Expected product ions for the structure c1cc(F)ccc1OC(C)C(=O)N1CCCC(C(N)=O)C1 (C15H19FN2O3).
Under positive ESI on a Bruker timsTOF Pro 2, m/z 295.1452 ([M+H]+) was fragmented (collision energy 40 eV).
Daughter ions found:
S (> 30 %) | 84.0816 [C5H10N+] / 95.0296 [C6H4F+] / 109.0458 [C7H6F+] / 111.0613 [C7H8F+] / 112.0766 [C6H10NO+] / 138.0925 / 139.0562 [C8H8FO+]
M (5–30 %) | 124.0765
CCS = 165.4
